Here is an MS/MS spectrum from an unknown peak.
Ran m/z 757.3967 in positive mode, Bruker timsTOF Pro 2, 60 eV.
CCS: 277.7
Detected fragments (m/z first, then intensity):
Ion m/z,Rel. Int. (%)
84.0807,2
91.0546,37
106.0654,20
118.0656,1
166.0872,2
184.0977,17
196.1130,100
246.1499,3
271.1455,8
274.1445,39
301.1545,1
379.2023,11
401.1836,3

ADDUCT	[2M+H]+
PRECURSOR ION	C46H53N4O6+
FORMULA	C23H26N2O3
RDBE	12
GROUPS	amide; lactam; benzene ring; piperidine
SMILES	O=C(C1CC(=O)N(c2ccccc2)C1)N1CCC(OCc2ccccc2)CC1
